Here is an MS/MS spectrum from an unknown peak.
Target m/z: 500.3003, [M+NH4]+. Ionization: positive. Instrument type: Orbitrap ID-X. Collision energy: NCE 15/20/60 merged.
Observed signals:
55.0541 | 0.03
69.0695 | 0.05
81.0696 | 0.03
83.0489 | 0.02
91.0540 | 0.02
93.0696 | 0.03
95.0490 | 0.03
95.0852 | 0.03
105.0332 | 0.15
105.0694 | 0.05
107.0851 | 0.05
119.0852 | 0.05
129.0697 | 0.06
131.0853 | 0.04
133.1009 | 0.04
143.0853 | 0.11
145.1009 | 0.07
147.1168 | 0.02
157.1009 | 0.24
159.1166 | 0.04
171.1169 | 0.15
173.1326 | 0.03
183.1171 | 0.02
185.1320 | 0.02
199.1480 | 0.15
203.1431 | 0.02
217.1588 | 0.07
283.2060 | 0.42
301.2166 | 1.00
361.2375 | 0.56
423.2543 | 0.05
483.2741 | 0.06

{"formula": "C29H38O6", "smiles": "CC(=O)OC1C(OC(=O)c2ccccc2)C2C(C)(C)CC(=O)CC2(C)C23CCC(C)(C2)C(O)CC13"}
